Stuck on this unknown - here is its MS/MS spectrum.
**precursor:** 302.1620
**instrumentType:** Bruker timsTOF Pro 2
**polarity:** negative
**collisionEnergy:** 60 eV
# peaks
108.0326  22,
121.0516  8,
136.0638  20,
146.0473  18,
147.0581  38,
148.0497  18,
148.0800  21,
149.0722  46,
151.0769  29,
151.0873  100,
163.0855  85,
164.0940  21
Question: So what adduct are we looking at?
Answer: [M-H]-
Question: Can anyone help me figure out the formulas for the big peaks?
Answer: 151.0873 C8H11N2O-, 149.0722 C8H9N2O-, 148.0497 C7H6N3O-, 147.0581 C8H7N2O-
Question: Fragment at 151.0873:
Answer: C8H11N2O-
Question: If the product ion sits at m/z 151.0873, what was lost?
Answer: C7H9N3O
Question: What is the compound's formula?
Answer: C15H21N5O2
Question: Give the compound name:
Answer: N-[(5,6-diethyl-3-oxo-2,3-dihydropyridazin-4-yl)methyl]-1,2-diazaspiro[2.4]hept-1-ene-5-carboxamide
Question: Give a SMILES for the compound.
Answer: N1=NC12CCC(C(=O)NCc1c(CC)c(CC)n[nH]c1=O)C2
